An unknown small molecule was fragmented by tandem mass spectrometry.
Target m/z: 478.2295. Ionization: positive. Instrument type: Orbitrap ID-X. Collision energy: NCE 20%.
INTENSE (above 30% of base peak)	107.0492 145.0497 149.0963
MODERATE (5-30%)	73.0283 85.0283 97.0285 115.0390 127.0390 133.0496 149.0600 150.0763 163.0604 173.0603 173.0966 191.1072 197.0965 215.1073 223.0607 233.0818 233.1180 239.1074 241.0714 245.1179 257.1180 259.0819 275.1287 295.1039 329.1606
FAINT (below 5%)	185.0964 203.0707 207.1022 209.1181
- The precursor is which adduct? [M+NH4]+
- Anyone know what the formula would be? C21H32O11
- Compound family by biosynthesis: Shikimates and Phenylpropanoids / Phenylethanoids (C6-C2)
- Elucidated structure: CC(CCc1ccc(O)cc1)OC1OC(COC2OC(CO)C(O)C2O)C(O)C(O)C1O
